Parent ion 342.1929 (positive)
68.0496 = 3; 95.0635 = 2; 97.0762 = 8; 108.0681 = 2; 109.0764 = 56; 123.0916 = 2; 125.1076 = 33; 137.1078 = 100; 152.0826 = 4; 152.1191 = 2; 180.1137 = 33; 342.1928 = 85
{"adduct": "[M+H-H2O]+", "formula": "C18H25N5O3", "fragments": "180.1137 C9H14N3O+; 137.1078 C8H13N2+; 109.0764 C6H9N2+", "rdbe": "9", "smiles": "CCN1CCOC(CNC(=O)c2cc(C3CC3)on2)C1c1ccnn1C", "instrument": "Bruker timsTOF Pro 2", "collision_energy": "stepped 20/40/60 eV", "ccs": "170.5"}
